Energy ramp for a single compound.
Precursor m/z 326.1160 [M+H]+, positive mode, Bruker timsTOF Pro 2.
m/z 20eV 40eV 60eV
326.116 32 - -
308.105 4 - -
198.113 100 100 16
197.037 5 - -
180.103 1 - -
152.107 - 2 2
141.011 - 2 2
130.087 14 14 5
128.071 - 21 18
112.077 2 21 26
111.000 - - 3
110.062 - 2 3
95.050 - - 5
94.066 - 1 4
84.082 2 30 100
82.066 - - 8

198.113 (C10H16NO3+) dominates at low energy and 84.082 (C5H10N+) at high energy.
Question: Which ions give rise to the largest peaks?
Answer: 198.113 C10H16NO3+, 130.087 C6H12NO2+, 128.071 C6H10NO2+, 112.077 C6H10NO+, 84.082 C5H10N+
Question: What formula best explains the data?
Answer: C16H20ClNO4
Question: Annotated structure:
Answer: O=C(O)C1CCCN(C(=O)CCCOc2ccccc2Cl)C1
Question: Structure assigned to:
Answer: 1-[4-(2-chlorophenoxy)butanoyl]piperidine-3-carboxylic acid
